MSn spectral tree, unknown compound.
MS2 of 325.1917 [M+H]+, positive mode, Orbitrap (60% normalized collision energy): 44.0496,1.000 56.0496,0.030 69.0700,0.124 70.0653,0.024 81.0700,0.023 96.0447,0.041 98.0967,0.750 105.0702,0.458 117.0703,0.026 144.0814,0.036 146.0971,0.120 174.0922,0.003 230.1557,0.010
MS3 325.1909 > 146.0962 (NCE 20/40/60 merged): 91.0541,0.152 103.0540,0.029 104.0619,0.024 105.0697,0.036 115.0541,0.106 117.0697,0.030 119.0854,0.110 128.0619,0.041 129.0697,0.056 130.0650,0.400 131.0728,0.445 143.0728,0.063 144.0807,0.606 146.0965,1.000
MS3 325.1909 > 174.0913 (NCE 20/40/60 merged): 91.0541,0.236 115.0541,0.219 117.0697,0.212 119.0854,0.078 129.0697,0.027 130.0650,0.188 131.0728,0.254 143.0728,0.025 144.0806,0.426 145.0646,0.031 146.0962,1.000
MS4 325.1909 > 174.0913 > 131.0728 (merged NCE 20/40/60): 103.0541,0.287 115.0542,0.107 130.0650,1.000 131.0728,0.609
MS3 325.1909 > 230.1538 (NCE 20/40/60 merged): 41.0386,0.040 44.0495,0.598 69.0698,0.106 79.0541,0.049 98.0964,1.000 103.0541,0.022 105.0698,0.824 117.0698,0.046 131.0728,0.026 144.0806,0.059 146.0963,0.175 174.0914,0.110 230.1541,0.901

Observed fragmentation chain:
C20H25N2O2+ -(C10H13NO2)-> C10H12N+
C20H25N2O2+ -(C9H13NO)-> C11H12NO+ -(C2H3O)-> C9H9N+
C20H25N2O2+ -(C5H5NO)-> C15H20NO+
{"formula": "C20H24N2O2", "smiles": "Cc1cccc(CC(=O)N2CCCC(COc3ccncc3)C2)c1"}
